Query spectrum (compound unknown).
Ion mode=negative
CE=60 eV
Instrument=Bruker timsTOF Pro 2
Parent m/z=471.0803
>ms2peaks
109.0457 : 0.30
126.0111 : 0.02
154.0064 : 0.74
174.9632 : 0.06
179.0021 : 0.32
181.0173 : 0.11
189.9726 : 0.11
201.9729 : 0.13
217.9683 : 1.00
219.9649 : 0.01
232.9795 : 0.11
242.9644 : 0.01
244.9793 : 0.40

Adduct [M+HCOO]- -> M = 471.0803 - 44.9982 = 426.0821 Da
293 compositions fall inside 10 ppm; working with C19H20ClFN2O4S (+1.1 ppm; RDBE 10).
Major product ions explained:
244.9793 C8H6ClN2O3S-, loss of C12H15FO3
232.9795 C7H6ClN2O3S-, loss of C13H15FO3
217.9683 C7H5ClNO3S-, loss of C13H16FNO3
201.9729 C7H5ClNO2S-, loss of C13H16FNO4
189.9726 C6H5ClNO2S-, loss of C14H16FNO4
154.0064 C7H5ClNO-, loss of C13H16FNO5S
109.0457 C7H6F-, loss of C13H15ClN2O6S
With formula C19H20ClFN2O4S, the structure that explains the spectrum is NC(=O)c1cc(Cl)cc(S(=O)(=O)N2CCC(O)(Cc3ccccc3F)CC2)c1.
